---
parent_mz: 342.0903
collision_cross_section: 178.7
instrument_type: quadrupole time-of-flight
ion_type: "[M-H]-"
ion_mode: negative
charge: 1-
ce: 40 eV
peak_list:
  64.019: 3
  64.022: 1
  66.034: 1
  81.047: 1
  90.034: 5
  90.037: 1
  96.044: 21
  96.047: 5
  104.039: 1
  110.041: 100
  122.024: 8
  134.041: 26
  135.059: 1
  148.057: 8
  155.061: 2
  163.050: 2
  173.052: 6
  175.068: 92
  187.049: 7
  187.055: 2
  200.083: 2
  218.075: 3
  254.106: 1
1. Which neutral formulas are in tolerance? C19H18ClNO3 (+0.2 ppm), C17H14FN3O4 (+2.2 ppm), C12H20F3N3OS2 (-7.0 ppm); 82 CHNOPSFCl formulas within 10 ppm
2. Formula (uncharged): C17H14FN3O4
3. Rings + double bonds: 12
4. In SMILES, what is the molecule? Cc1c(C(=O)NCc2ccc(C(=O)O)o2)cnn1-c1ccc(F)cc1
